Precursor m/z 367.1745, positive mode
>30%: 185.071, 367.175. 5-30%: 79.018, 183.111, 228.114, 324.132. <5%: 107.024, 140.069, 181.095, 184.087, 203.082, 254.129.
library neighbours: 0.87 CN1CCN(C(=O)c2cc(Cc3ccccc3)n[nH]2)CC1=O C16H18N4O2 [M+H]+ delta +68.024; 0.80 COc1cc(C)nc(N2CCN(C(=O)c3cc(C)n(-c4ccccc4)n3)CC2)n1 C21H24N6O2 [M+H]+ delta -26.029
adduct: [M+H]+
formula: C18H21F3N4O
smiles: c1ccccc1Cc1cc(C(=O)N2CCN(C(C)C(F)(F)F)CC2)[nH]n1
name: 1-(3-benzyl-1H-pyrazole-5-carbonyl)-4-(1,1,1-trifluoropropan-2-yl)piperazine
instrument: Bruker timsTOF Pro 2
collision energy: stepped 20/40/60 eV
ccs: 189.1
